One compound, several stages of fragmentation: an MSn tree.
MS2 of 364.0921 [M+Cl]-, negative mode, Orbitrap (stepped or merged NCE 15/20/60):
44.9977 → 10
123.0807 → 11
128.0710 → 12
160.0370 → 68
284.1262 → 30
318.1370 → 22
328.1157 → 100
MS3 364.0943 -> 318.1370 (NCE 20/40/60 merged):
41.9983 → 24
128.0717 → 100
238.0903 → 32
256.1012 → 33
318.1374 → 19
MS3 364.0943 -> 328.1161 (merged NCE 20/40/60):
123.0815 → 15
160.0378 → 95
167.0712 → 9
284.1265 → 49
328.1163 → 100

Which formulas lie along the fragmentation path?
C16H18ClF3NO3- -(ClH)-> C16H17F3NO3-
What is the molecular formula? C16H18F3NO3. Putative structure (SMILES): O=C(O)CC1(CC(=O)Nc2ccc(C(F)(F)F)cc2)CCCC1. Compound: (1-{2-oxo-2-[4-(trifluoromethyl)anilino]ethyl}cyclopentyl)acetic acid.
